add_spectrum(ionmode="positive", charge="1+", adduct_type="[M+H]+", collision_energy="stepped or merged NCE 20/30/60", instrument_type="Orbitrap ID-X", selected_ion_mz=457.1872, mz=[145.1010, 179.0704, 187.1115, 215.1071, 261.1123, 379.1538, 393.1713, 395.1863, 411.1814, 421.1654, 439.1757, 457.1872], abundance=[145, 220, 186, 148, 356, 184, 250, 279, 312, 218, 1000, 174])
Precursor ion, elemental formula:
C25H29O8+
Fragment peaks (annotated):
439.1757 C25H27O7+, 411.1814 C24H27O6+, 395.1863 C24H27O5+, 393.1713 C24H25O5+, 261.1123 C15H17O4+
Observed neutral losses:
H2O (water) to 439.1757, CH2O2 (formic acid (or H2O + CO)) to 411.1814
Based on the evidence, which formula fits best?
C25H28O8
What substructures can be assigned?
lactone, ketone, alcohol, epoxide
Assigned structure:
C=C1C2(C)CC3C4(C)OC(C5OC56C4=CC(=O)OC6(C)C)C3(C)C13C(=O)OC(C)C3(O)C2=O
